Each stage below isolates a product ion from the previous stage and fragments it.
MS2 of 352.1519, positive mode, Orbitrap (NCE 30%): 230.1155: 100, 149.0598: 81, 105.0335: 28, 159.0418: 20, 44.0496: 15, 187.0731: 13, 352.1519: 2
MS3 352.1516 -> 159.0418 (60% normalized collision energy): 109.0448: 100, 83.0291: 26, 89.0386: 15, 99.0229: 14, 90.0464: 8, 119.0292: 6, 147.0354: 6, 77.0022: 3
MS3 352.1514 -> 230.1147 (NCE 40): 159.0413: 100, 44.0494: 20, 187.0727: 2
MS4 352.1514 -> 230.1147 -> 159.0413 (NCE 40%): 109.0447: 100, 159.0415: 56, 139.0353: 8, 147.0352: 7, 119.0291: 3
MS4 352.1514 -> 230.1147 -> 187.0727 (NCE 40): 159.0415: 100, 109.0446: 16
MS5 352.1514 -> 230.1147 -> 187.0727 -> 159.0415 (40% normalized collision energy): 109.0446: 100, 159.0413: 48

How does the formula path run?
C19H21F3NO2+ -(C11H15NO2)-> C8H6F3+
C19H21F3NO2+ -(C7H6O2)-> C12H15F3N+ -(C4H9N)-> C8H6F3+
C19H21F3NO2+ -(C7H6O2)-> C12H15F3N+ -(C2H5N)-> C10H10F3+ -(C2H4)-> C8H6F3+
{"adduct": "[M+H]+", "formula": "C19H20F3NO2", "smiles": "CC(Cc1cccc(C(F)(F)F)c1)NCCOC(=O)c1ccccc1", "name": "benfluorex"}
